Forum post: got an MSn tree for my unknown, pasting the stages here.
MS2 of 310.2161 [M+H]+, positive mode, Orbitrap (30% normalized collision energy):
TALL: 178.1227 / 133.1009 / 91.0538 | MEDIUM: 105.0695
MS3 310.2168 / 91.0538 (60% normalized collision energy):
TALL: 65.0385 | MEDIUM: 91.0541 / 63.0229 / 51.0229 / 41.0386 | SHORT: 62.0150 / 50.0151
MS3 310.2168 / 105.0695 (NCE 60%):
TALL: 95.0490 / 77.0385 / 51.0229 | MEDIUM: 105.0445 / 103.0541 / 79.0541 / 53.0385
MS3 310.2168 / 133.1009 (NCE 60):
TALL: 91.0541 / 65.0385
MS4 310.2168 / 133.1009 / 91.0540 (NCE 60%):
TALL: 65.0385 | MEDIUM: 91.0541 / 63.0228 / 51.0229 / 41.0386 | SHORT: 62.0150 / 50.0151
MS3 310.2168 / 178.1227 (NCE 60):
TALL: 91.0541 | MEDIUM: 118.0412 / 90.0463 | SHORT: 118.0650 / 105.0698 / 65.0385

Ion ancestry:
C21H28NO+, minus C14H21NO gives C7H7+
C21H28NO+, minus C11H15NO gives C10H13+, minus C3H6 gives C7H7+
C21H28NO+, minus C10H12 gives C11H16NO+
- Formula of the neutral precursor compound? C21H27NO
- Top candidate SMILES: CC(C)C(NC(=O)C(c1ccccc1)C(C)C)c1ccccc1
